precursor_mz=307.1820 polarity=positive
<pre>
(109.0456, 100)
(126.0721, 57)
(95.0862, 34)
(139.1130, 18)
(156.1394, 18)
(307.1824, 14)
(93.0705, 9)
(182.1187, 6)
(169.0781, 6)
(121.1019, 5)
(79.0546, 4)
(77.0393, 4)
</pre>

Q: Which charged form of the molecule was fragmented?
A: [M+H]+
Q: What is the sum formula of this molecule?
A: C17H23FN2O2
Q: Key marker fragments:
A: 109.0456 = fluorobenzyl
Q: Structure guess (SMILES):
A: O=C(NCc1ccccc1F)NC1CCCC12CCOCC2
Q: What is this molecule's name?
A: 1-[(2-fluorophenyl)methyl]-3-{8-oxaspiro[4.5]decan-1-yl}urea
Q: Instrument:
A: Bruker timsTOF Pro 2
Q: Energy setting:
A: stepped 20/40/60 eV
Q: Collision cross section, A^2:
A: 167.0
